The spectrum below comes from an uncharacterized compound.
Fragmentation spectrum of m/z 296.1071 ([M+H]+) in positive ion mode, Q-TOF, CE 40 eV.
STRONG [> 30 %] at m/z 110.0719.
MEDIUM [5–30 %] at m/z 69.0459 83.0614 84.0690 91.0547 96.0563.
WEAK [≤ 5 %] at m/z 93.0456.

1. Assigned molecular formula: C13H17N3O3S
2. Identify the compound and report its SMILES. COc1ccc(C)cc1S(=O)(=O)N(C)c1cnn(C)c1
